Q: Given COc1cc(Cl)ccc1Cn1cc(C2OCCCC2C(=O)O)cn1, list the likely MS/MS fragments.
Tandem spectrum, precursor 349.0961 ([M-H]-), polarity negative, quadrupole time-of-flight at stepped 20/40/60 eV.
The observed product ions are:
[95.025,4%]
[119.062,12%]
[133.077,2%]
[135.093,8%]
[165.103,4%]
[177.066,3%]
[209.093,100%]
[224.095,2%]
[243.069,4%]
[259.064,2%]
[260.072,3%]
[275.096,2%]
[349.096,62%]
CCS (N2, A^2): 181.8
